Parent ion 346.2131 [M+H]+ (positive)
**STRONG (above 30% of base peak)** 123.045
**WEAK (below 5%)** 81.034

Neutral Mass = 345.2052
Formula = C19H27N3O3
Fragments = 123.045 C7H7O2+
Groups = amide; urea; piperazine; furan
Name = rac-N-[(1R,2S)-2-cyclobutylcyclopropyl]-4-(2,5-dimethylfuran-3-carbonyl)piperazine-1-carboxamide
Smiles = Cc1cc(C(=O)N2CCN(C(=O)NC3CC3C3CCC3)CC2)c(C)o1
Instrument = Bruker timsTOF Pro 2
Collision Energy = 40 eV
Ccs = 188.3
